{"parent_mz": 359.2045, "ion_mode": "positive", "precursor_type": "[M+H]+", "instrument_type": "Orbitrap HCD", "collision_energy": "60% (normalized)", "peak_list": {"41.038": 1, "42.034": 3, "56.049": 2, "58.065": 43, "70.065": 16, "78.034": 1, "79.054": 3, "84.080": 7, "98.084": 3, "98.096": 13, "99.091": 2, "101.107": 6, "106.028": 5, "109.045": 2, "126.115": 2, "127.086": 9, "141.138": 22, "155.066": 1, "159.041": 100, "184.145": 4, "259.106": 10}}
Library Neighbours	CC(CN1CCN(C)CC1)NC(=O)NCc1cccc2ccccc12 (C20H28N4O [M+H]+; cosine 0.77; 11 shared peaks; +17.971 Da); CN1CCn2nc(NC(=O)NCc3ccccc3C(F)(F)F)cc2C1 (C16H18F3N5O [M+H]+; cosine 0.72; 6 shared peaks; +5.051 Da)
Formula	C17H25F3N4O
Fragments	159.041 C8H6F3+, 141.138 C8H17N2+, 98.096 C6H12N+, 70.065 C4H8N+, 58.065 C3H8N+
Smiles	CC(CN1CCN(C)CC1)NC(=O)NCc1cccc(C(F)(F)F)c1
